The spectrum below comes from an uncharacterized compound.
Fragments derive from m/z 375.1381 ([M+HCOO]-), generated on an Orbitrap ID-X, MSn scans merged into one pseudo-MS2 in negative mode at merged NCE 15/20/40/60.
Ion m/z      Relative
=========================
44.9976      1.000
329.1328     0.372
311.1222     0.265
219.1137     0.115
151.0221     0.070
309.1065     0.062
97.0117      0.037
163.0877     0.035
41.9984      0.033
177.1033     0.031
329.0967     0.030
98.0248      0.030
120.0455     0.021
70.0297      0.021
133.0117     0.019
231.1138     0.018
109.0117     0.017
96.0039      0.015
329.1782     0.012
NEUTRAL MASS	330.1402
PRECURSOR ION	C19H23N2O4S-
FRAGMENTS	329.1328 C18H21N2O2S-, 311.1222 C18H19N2OS-, 219.1137 C12H15N2O2-
NEUTRAL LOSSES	CH2O2 (formic acid from the adduct) to 329.1328
DIAGNOSTIC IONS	41.9984 = cyanate
FORMULA	C18H22N2O2S
RDBE	9
GROUPS	amide; alcohol; aniline nitrogen; benzene ring; thiophene
NAME	3-(dimethylamino)-N-[(4-hydroxy-4,5,6,7-tetrahydro-1-benzothiophen-4-yl)methyl]benzamide
SMILES	CN(C)c1cccc(C(=O)NCC2(O)CCCc3sccc32)c1
